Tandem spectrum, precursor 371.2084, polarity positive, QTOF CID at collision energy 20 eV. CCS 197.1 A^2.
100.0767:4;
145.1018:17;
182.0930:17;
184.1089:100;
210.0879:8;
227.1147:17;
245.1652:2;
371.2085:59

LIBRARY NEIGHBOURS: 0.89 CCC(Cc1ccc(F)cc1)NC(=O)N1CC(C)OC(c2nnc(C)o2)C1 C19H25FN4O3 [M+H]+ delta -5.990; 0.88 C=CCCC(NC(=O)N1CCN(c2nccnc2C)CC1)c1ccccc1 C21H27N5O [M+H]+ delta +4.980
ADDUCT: [M+H]+
NEUTRAL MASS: 370.2005
CANDIDATE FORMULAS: C20H26N4O3 (+1.7 ppm), C20H34O2S2 (+3.0 ppm), C16H30F3N2O2P (+3.8 ppm); 57 CHNOPSFCl formulas within 10 ppm
FORMULA: C20H26N4O3
DIAGNOSTIC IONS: 100.0767 = methylene-morpholinium
SMILES: Cc1nnc(C2CN(C(=O)NC3CC(c4ccccc4C)C3)CC(C)O2)o1
